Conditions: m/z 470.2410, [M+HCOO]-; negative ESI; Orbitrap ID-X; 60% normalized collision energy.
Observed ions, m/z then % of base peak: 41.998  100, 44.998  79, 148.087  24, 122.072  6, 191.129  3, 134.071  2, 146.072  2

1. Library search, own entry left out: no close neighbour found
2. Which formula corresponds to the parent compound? C23H31N5O3
3. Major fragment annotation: 148.087 C8H10N3-, 122.072 C6H8N3-, 41.998 CNO-
4. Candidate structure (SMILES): COc1ccccc1CC(C)CC(=O)N1CCN(c2nnc(C)c(C)c2C(N)=O)CC1
